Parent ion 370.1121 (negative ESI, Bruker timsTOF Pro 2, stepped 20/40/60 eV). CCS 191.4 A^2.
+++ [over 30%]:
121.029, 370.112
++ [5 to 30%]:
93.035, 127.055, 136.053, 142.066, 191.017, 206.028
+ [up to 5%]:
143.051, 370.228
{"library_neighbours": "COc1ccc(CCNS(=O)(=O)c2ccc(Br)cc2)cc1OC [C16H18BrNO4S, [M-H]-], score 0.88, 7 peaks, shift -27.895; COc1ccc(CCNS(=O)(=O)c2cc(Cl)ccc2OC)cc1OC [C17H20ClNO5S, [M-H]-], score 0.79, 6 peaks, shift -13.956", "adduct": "[M-H]-", "neutral_mass": "371.1191", "formula": "C20H21NO4S", "fragments": "191.017 C10H7O2S-; 136.053 C8H8O2-; 121.029 C7H5O2-", "smiles": "COc1ccc(CCNS(=O)(=O)c2ccc3ccccc3c2)cc1OC"}
